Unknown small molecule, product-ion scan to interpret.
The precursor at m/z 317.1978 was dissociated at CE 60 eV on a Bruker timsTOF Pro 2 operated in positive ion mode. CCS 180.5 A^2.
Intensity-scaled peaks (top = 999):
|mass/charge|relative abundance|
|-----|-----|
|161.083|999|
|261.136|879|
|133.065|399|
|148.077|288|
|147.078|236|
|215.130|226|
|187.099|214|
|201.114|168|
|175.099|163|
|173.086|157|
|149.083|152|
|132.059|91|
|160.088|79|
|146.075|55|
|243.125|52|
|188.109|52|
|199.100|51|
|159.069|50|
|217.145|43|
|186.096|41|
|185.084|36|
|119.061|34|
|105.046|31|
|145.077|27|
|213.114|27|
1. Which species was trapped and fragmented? [M+H]+
2. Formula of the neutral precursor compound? C17H24N4O2
3. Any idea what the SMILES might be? Cn1ncc2c(N3CCC(C(=O)OC(C)(C)C)CC3)ccnc21
